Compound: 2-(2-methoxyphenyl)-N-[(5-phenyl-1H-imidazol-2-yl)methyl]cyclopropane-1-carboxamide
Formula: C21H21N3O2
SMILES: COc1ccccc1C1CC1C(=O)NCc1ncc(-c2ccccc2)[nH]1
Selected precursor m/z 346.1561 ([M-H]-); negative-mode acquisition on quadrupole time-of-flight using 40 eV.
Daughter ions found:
117.0329 / 49; 143.0607 / 79; 190.0862 / 100; 283.1033 / 4
